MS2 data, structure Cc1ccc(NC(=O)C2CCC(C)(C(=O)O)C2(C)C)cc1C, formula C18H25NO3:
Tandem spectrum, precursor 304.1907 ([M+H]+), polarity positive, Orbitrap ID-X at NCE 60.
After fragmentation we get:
41.038 2
55.054 9
67.054 3
69.069 73
93.069 4
105.069 8
109.101 7
111.116 11
120.080 100
122.096 2
123.080 4
137.096 3
148.075 23
